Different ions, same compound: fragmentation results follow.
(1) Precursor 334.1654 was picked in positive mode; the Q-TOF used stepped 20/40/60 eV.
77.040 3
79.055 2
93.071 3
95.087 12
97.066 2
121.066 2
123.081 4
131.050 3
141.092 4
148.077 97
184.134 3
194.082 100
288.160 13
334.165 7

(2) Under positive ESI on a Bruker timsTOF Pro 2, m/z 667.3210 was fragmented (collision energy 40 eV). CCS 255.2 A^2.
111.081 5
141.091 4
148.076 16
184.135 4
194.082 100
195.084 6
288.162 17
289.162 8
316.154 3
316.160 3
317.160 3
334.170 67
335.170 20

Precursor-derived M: 333.1581 from 334.1654 as [M+H]+, 333.1569 from 667.3210 as [2M+H]+.
1. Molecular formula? C18H23NO5
2. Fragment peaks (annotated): from the [M+H]+ precursor, 288.160 C17H22NO3+, 194.082 C10H12NO3+, 148.077 C9H10NO+, 123.081 C8H11O+, 95.087 C7H11+
3. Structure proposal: O=C(O)C1c2ccccc2OCCN1C(=O)CCC1CCOCC1
